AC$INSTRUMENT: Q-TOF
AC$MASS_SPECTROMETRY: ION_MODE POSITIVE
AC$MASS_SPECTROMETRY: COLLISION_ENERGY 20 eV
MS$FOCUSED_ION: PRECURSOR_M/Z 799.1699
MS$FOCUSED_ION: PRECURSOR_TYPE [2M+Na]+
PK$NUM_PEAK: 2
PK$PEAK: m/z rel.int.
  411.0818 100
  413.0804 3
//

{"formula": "C19H20N2O3S2"}
